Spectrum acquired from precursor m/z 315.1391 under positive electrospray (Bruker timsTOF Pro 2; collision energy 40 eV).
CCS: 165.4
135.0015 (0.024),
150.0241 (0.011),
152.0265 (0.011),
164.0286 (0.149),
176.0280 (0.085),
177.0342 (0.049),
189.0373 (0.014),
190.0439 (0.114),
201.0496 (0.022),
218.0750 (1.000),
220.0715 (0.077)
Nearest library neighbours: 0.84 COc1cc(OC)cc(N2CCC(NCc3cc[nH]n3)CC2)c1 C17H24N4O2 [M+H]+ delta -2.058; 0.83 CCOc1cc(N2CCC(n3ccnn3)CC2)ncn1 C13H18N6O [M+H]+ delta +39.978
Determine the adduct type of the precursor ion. [M+H]+
Formula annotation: C15H18N6S
Assign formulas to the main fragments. 218.0750 C11H12N3S+; 190.0439 C9H8N3S+; 164.0286 C7H6N3S+
Loss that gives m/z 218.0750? C4H7N3
What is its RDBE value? 10
Identify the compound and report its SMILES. Cc1nc(C)n(CC2CCCN2c2ncnc3sccc23)n1
What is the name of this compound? 3,5-dimethyl-1-[(1-{thieno[2,3-d]pyrimidin-4-yl}pyrrolidin-2-yl)methyl]-1H-1,2,4-triazole
